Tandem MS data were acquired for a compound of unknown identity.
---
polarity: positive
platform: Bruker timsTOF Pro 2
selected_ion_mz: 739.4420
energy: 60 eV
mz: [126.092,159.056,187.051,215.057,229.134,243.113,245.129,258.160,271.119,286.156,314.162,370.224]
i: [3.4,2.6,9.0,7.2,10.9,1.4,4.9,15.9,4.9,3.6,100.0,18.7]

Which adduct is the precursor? [2M+H]+
Formula: C20H27N5O2
Proposed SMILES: CC1CCCCN1C(=O)c1ccc(NC(=O)c2cn(C(C)(C)C)nn2)cc1
